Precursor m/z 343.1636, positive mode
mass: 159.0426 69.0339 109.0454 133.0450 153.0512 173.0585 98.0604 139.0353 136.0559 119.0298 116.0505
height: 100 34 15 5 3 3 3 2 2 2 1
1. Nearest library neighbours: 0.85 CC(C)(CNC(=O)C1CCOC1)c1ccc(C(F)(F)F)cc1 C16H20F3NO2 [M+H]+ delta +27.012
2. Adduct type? [M+H]+
3. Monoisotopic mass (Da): 342.1555
4. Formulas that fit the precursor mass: C13H23N6O3P (-1.8 ppm), C17H21F3N2O2 (+2.4 ppm), C20H20F2N2O (+5.7 ppm), C14H22N4O6 (+7.0 ppm), C15H29F2O2PS (-9.0 ppm); 55 CHNOPSFCl formulas within 10 ppm
5. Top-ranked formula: C17H21F3N2O2
6. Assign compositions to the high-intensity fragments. 153.0512 C9H7F2+; 109.0454 C7H6F+; 69.0339 C4H5O+
7. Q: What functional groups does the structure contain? amide, benzene ring, trifluoromethyl
8. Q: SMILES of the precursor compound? C1CC1C(=O)NCC(=O)NCC(C)(C)c1cccc(C(F)(F)F)c1
9. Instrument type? Bruker timsTOF Pro 2
10. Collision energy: 60 eV
11. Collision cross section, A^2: 174.7
